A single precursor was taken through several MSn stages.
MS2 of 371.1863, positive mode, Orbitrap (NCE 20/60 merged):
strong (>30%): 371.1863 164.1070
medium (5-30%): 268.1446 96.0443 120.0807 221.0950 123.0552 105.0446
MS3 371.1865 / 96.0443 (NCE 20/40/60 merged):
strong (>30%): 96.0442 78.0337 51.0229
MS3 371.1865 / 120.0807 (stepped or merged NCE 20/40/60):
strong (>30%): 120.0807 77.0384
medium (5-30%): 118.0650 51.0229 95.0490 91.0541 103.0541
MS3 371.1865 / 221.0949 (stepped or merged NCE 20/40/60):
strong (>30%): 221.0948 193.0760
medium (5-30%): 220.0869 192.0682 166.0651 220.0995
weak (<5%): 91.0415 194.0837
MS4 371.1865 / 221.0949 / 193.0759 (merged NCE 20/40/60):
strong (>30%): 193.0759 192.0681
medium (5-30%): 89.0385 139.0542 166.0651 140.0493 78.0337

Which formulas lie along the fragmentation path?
C23H23N4O+, minus C15H13N3O gives C8H10N+
Q: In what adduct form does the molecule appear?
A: [M+H]+
Q: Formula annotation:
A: C23H22N4O
Q: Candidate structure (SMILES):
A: c1ccc(Nc2c(-c3ccc(N4CCOCC4)cc3)nc3ccccn23)cc1
